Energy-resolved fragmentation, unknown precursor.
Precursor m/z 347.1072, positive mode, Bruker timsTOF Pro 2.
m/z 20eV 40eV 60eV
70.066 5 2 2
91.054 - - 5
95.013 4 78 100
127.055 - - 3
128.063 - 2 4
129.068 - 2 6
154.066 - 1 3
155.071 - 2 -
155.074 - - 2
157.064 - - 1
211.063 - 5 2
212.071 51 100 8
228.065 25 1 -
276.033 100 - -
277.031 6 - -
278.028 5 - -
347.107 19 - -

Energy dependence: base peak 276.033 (C13H10NO4S+) at low CE -> 95.013 (C5H3O2+) at high CE.
Q: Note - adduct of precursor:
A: [M+H]+
Q: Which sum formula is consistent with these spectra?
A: C17H18N2O4S
Q: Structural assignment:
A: O=C(c1ccco1)N1CCc2cc(S(=O)(=O)N3CCCC3)ccc21
